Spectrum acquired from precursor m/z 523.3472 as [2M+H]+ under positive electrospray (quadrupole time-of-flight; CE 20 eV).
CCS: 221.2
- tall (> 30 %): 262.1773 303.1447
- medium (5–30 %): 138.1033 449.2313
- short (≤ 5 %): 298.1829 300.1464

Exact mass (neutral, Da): 261.1702
What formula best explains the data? C12H19N7
Report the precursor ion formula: C24H39N14+
Structure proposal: Cn1cc(Cn2cc(CN3CCNCC3)nn2)cn1
Chemical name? 1-({1-[(1-methyl-1H-pyrazol-4-yl)methyl]-1H-1,2,3-triazol-4-yl}methyl)piperazine
